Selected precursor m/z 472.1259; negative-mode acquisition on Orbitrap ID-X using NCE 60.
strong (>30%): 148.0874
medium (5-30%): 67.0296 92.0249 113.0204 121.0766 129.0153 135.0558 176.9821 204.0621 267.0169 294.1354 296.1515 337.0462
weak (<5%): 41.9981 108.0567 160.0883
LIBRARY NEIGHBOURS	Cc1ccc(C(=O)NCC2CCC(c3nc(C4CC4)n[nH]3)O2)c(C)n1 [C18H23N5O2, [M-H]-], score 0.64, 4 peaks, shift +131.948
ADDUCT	[M-H]-
NEUTRAL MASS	473.1333
CANDIDATE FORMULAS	C22H21F2N5O3S (-0.3 ppm), C14H31ClF2N3O6PS (+0.8 ppm), C11H30Cl2FN9O2S2 (+1.4 ppm); 161 CHNOPSFCl formulas within 5 ppm
FORMULA	C22H21F2N5O3S
SMILES	Nc1nccc(C2CCCN(C(=O)c3cccc(NS(=O)(=O)c4ccc(F)c(F)c4)c3)C2)n1
